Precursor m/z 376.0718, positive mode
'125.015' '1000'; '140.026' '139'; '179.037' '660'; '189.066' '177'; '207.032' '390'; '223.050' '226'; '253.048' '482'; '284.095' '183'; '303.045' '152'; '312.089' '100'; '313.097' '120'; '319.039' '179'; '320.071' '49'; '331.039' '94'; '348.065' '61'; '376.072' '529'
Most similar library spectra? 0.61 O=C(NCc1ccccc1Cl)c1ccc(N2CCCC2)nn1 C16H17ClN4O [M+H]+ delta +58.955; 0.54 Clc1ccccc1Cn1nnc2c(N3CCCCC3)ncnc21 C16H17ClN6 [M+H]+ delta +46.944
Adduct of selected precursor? [M+H]+
MolecularFormula: C17H15Cl2N5O
Precursor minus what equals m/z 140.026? C10H9ClN4O
List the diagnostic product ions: 125.015 = chlorobenzyl
Total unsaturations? 12
Assigned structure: c1ccc(Cl)c(Cn2nnc(C(=O)Nc3ccc(C)cc3Cl)c2N)c1
Instrument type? Orbitrap ID-X
Energy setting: NCE 15
